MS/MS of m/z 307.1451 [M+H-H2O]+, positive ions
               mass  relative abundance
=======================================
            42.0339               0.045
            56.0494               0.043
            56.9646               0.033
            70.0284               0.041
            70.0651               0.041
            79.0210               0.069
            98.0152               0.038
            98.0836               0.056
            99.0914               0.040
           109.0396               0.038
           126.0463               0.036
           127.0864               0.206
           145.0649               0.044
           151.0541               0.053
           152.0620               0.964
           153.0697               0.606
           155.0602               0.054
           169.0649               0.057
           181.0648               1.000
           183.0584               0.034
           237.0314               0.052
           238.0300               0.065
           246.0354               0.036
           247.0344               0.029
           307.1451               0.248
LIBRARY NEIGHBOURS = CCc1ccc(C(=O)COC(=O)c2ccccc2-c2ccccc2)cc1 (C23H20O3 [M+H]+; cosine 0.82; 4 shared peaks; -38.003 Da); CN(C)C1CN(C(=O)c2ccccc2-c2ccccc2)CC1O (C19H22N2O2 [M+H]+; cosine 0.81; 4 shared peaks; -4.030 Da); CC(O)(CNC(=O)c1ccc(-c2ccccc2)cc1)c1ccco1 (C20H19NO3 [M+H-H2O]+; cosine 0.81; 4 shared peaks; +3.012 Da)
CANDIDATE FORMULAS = C16H27ClF2S (-1.9 ppm), C17H25O4P (-2.0 ppm), C10H22FN6O3P (+2.7 ppm), C19H20N2O3 (+3.1 ppm), C11H25ClN6OS (-4.7 ppm); 22 CHNOPSFCl formulas within 5 ppm
FORMULA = C19H20N2O3
FRAGMENTS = 181.0648 C13H9O+, 169.0649 C12H9O+, 155.0602 C10H7N2+, 153.0697 C12H9+, 152.0620 C12H8+, 151.0541 C12H7+, 127.0864 C6H11N2O+, 98.0836 C5H10N2+
SMILES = CN1CCN(C(=O)c2ccccc2-c2ccccc2C(=O)O)CC1
INSTRUMENT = Orbitrap ID-X, MSn scans merged into one pseudo-MS2
COLLISION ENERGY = NCE 20/30/40/60 merged
